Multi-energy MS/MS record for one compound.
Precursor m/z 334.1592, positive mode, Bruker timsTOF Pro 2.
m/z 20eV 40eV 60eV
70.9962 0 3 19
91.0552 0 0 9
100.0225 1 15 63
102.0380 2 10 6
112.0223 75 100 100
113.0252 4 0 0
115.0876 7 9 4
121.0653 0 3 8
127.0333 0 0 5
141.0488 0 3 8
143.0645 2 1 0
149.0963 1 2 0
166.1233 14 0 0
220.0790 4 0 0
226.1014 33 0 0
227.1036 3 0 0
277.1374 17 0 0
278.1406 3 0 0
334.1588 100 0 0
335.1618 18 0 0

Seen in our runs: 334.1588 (C17H24N3O2S+) tops the low-energy scan, 112.0223 (C5H6NS+) tops the high-energy scan.
What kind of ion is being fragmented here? [M+H]+. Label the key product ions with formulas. 226.1014 C10H16N3OS+, 166.1233 C10H16NO+, 112.0223 C5H6NS+, 100.0225 C4H6NS+. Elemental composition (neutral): C17H23N3O2S. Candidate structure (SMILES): Cc1ccc(OCC(C)NC(=O)N(C)Cc2cnc(C)s2)cc1.
